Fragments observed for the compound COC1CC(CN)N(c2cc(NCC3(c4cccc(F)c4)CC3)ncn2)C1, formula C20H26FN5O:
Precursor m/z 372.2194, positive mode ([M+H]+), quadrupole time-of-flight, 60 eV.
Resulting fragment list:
strong (>30%): 180.114 207.125 109.046 135.068 175.099 149.078 121.045 151.062 148.088
medium (5-30%): 283.136 134.055 123.067
Collision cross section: 186.1
